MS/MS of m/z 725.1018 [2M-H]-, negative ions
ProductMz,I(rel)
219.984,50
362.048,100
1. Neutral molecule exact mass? 363.0543
2. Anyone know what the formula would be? C14H18ClNO6S
3. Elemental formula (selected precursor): C28H35Cl2N2O12S2-
4. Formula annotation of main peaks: 362.048 C14H17ClNO6S-, 219.984 C7H7ClNO3S-
5. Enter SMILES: C1CC(CNS(=O)(=O)c2ccc(Cl)cc2OC)(C(=O)O)CCO1
6. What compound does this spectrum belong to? 4-[(4-chloro-2-methoxybenzenesulfonamido)methyl]oxane-4-carboxylic acid
7. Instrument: Bruker timsTOF Pro 2
8. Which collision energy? 20/40/60 eV combined
9. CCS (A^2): 247.9
